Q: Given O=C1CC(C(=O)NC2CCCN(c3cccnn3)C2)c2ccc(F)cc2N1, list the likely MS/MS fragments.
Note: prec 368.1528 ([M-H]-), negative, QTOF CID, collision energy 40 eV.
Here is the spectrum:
TALL (above 30% of base peak): [164.0520 [C9H7FNO-]]
MEDIUM (5-30%): [134.0420 [C8H5FN-], 146.0409 [C9H5FN-], 162.0362 [C9H5FNO-]]
SHORT (below 5%): [136.0569 [C8H7FN-], 190.0309 [C10H5FNO2-]]
CCS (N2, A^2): 179.5
